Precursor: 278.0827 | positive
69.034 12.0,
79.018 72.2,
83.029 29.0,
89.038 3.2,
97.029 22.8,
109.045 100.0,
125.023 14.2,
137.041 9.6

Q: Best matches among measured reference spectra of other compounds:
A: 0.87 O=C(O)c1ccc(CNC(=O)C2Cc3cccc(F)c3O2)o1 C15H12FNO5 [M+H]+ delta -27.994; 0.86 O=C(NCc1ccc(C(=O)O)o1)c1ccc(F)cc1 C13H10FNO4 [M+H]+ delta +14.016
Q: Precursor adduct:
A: [M+H]+
Q: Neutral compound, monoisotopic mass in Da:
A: 277.0750
Q: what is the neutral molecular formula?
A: C14H12FNO4
Q: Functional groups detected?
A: carboxylic acid, amide, benzene ring, furan, aryl fluoride
Q: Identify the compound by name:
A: 5-{[(3-fluoro-5-methylphenyl)formamido]methyl}furan-2-carboxylic acid
Q: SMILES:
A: Cc1cc(F)cc(C(=O)NCc2ccc(C(=O)O)o2)c1
Q: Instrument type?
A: Bruker timsTOF Pro 2
Q: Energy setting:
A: 60 eV
Q: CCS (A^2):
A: 163.6
